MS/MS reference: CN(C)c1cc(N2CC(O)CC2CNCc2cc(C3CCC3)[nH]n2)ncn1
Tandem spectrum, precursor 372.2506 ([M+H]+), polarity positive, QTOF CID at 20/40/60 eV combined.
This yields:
[
  [151.0993] 3
  [163.0989] 6
  [177.1149] 2
  [203.1303] 11
  [221.1408] 100
  [372.2509] 55
]
